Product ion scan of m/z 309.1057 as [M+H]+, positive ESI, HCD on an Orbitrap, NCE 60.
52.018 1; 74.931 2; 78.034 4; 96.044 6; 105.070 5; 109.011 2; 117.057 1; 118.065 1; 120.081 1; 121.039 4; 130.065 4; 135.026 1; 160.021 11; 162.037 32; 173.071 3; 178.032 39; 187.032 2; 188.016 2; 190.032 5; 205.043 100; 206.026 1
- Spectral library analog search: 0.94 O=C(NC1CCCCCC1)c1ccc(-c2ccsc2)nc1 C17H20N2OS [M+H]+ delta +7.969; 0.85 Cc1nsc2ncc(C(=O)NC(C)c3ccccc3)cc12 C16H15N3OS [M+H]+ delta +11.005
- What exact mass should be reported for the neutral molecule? 308.0983
- Formulas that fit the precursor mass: C12H15F3N2O4 (+0.1 ppm), C18H16N2OS (+0.3 ppm), C10H20N4O3S2 (+2.4 ppm); 22 CHNOPSFCl formulas within 5 ppm
- Top-ranked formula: C18H16N2OS
- Structure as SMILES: CC(NC(=O)c1ccc(-c2cccs2)nc1)c1ccccc1
- Which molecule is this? N-(1-PHENYLETHYL)-6-(THIOPHEN-2-YL)PYRIDINE-3-CARBOXAMIDE
